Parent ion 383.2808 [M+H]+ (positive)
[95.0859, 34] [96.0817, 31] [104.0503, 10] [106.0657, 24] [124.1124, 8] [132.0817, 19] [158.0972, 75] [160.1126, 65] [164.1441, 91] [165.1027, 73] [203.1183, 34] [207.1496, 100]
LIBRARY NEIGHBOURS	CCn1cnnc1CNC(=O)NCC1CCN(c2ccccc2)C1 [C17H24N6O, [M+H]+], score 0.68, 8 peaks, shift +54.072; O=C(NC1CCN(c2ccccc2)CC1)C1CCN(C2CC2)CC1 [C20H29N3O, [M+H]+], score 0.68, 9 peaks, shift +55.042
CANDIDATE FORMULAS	C23H34N4O (+0.7 ppm), C19H39FO6 (+1.2 ppm), C20H35FN4O2 (-2.3 ppm), C16H39N4O4P (+6.9 ppm), C12H34N10O4 (-7.7 ppm); 23 CHNOPSFCl formulas within 10 ppm
FORMULA	C23H34N4O
FRAGMENTS	207.1496 C12H19N2O+, 164.1441 C11H18N+, 158.0972 C11H12N+
SMILES	C12CCCC(CN(C3CC3)C1)C2NC(=O)NCC1CCN(c2ccccc2)C1
INSTRUMENT	Bruker timsTOF Pro 2
COLLISION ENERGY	60 eV
CCS	188.5
